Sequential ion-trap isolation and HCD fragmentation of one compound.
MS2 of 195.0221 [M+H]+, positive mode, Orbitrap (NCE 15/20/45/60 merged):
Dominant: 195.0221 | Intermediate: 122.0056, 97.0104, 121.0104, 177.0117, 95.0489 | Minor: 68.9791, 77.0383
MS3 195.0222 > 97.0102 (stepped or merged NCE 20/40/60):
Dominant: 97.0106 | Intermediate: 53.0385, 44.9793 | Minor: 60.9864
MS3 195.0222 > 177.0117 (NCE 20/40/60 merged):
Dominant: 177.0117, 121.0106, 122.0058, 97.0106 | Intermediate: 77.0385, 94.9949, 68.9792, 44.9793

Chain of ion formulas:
C8H7N2O2S+ -(H2O)-> C8H5N2OS+
{"formula": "C8H6N2O2S", "smiles": "O=C(O)c1cc(-c2cccs2)[nH]n1"}
